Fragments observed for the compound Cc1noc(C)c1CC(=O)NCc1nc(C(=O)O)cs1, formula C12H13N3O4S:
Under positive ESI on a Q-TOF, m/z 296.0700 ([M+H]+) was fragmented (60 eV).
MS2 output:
m/z: 111.9853 68.0496 110.0600 141.9960 82.0650 98.0057 83.9898 141.0116
Relative: 100 82 36 26 20 16 16 13
CCS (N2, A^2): 155.5
